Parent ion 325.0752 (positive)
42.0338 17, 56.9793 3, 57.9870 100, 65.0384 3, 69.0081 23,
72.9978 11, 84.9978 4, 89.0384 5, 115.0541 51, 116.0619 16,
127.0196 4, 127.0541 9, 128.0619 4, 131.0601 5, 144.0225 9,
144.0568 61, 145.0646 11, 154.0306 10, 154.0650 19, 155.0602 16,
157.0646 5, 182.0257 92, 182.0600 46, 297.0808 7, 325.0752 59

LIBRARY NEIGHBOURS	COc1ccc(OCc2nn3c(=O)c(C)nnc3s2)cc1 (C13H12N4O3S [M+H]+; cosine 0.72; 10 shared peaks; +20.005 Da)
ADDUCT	[M+H]+
FORMULA	C16H12N4O2S
FRAGMENTS	297.0808 C15H13N4OS+; 182.0257 C6H6N4OS+; 154.0306 C5H6N4S+; 145.0646 C10H9O+; 144.0568 C10H8O+; 127.0541 C10H7+; 116.0619 C9H8+; 115.0541 C9H7+
NEUTRAL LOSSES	CO (carbon monoxide) to 297.0808
RDBE	13
SMILES	Cc1nnc2sc(COc3ccc4ccccc4c3)nn2c1=O
NAME	3-methyl-7-[(2-naphthyloxy)methyl]-4H-[1,3,4]thiadiazolo[2,3-c][1,2,4]triazin-4-one
INSTRUMENT	Orbitrap ID-X, MSn scans merged into one pseudo-MS2
COLLISION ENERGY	stepped or merged NCE 20/30/40/60
